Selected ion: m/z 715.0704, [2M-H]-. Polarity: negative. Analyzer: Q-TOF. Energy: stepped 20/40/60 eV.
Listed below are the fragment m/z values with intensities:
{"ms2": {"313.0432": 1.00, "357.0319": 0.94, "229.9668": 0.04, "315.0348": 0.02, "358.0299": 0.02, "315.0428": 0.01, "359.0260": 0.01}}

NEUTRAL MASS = 358.0390
FORMULA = C14H15ClN2O5S
FRAGMENTS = 229.9668 C8H5ClNO3S-
RDBE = 8
GROUPS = carboxylic acid; lactam; sulfonamide; benzene ring; aryl chloride
SMILES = O=C(O)c1ccc(S(=O)(=O)N2CC(=O)N(CC3CC3)C2)cc1Cl
